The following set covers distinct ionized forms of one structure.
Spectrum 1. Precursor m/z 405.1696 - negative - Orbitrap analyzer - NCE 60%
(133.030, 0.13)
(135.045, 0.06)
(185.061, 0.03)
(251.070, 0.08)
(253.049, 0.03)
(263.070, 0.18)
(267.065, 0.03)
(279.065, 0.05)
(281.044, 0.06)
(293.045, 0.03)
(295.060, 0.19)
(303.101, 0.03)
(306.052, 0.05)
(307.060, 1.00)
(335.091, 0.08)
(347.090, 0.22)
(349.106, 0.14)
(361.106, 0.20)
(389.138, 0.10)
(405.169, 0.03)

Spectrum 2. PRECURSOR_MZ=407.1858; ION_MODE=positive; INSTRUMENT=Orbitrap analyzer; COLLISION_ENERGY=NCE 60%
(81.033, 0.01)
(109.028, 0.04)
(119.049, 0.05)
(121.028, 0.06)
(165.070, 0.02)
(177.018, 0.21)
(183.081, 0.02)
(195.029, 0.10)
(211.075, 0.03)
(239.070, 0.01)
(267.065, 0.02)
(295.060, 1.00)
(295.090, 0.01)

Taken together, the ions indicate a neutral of 406.1769 from 405.1696 as [M-H]-, 406.1785 from 407.1858 as [M+H]+.
Formula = C25H26O5
Fragments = from the [M+H]+ precursor, 295.060 C17H11O5+
Name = 6,8-diprenylgenistein
Smiles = CC(C)=CCc1c(O)c(CC=C(C)C)c2occ(-c3ccc(O)cc3)c(=O)c2c1O
Main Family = Fabaceae
